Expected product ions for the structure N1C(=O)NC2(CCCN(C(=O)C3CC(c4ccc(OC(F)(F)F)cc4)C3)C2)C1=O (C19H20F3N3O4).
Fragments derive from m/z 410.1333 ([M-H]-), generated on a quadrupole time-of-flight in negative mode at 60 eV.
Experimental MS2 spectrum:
- small peaks [below 5%]: 272.0931, 84.9939, 149.0743
- mid-size peaks [5-30%]: 84.9900, 125.0698, 99.0183
- big peaks [above 30% of base peak]: 222.0881, 168.0782
Collision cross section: 201.7
